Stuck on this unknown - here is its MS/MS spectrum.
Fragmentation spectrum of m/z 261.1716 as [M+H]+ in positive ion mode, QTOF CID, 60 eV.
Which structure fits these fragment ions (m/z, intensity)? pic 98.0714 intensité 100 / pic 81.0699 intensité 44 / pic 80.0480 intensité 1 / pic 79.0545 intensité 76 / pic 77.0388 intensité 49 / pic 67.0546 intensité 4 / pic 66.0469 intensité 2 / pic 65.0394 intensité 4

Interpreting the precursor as [M+H]+ gives M = 261.1716 - 1.0073, i.e. 260.1643 Da.
Of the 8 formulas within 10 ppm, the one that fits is C14H20N4O (+2.4 ppm, RDBE 7).
Fragment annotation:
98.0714 C4H8N3+, loss of C10H13NO
81.0699 C6H9+, loss of C8H12N4O
79.0545 C6H7+, loss of C8H14N4O
77.0388 C6H5+, loss of C8H16N4O
67.0546 C5H7+, loss of C9H14N4O
65.0394 C5H5+, loss of C9H16N4O
Structural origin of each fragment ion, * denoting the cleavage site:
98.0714 *n1nc(C)nc1C
81.0699 *C1CC1C1CC1
79.0545 *C1CC1C1CC1
67.0546 *CC(*)C1CC1
Verdict: c1(C)nc(C)n(C2CN(C(=O)C3CC3C3CC3)C2)n1 (formula C14H20N4O).
Stereochemistry: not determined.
